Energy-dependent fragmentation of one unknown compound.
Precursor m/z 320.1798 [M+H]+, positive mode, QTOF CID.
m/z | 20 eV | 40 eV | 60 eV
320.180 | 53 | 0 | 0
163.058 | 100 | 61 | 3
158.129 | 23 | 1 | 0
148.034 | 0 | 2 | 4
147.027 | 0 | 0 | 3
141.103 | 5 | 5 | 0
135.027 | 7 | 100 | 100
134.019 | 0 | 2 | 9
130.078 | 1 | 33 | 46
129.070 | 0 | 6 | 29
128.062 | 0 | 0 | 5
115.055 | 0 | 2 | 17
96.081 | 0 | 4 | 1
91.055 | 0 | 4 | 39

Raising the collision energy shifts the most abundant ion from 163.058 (C10H11S+) to 135.027 (C8H7S+).
Question: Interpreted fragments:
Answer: 163.058 C10H11S+; 158.129 C7H16N3O+; 135.027 C8H7S+; 130.078 C10H10+; 129.070 C10H9+; 115.055 C9H7+; 91.055 C7H7+
Question: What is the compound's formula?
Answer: C17H25N3OS
Question: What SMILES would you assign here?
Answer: NC(=O)CN1CCC(NC2CCCSc3ccccc32)CC1
Question: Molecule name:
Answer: 2-{4-[(2,3,4,5-tetrahydro-1-benzothiepin-5-yl)amino]piperidin-1-yl}acetamide
